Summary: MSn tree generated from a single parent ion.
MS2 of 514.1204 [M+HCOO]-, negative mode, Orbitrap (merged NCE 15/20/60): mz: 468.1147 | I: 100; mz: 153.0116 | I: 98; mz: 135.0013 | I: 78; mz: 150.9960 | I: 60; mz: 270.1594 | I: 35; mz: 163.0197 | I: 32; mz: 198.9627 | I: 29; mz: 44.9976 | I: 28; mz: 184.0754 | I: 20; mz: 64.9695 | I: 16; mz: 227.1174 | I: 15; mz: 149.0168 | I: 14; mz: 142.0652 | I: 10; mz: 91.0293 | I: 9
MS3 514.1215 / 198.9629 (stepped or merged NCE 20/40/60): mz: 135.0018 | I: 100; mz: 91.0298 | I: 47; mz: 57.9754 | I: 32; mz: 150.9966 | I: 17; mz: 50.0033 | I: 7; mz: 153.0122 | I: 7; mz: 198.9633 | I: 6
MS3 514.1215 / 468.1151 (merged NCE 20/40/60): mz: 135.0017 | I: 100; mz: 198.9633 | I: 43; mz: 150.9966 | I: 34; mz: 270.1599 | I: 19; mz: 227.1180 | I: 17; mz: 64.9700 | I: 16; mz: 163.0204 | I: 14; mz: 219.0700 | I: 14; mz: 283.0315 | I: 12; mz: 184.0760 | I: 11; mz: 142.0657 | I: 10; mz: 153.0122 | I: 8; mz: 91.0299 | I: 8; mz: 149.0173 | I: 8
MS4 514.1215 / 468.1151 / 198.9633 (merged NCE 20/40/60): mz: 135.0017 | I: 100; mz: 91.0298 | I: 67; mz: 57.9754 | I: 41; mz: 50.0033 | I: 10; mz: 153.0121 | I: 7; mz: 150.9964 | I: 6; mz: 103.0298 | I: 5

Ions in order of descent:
C23H24N5O5S2-, minus CH2O2 gives C22H22N5O3S2-, minus C16H19N3O gives C6H3N2O2S2-
Formula:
C22H23N5O3S2
Inferred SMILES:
O=C(CCCc1c[nH]c2ccccc12)N1CCN(S(=O)(=O)c2cccc3nsnc23)CC1
